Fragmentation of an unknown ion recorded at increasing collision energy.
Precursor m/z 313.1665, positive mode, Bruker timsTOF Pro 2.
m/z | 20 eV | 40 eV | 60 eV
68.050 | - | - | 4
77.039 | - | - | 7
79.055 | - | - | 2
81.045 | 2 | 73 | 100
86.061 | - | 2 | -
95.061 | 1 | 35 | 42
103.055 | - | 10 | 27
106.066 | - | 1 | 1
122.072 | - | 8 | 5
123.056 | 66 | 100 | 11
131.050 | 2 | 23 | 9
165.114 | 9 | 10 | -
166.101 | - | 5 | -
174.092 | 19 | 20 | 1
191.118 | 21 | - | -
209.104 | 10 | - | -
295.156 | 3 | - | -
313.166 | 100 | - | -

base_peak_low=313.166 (C17H21N4O2+); base_peak_high=81.045 (C4H5N2+)
{"adduct": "[M+H]+", "formula": "C17H20N4O2", "smiles": "O=C1CC(c2ccccc2)N(C(=O)CCc2c[nH]cn2)CCN1"}
